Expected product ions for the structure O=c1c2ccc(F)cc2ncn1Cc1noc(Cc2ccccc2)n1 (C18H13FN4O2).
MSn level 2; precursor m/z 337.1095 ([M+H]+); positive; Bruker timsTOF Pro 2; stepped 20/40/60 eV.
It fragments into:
peakList = {
    91.055: (25, "C7H7+"),
    103.055: 6,
    130.066: 14,
    147.036: (7, "C8H4FN2+"),
    148.020: (3, "C8H3FNO+"),
    150.036: 10,
    163.031: (9, "C8H4FN2O+"),
    165.047: (10, "C8H6FN2O+"),
    192.058: 16,
    204.057: 10,
    219.068: (9, "C10H8FN4O+"),
    337.110: (100, "C18H14FN4O2+")
}
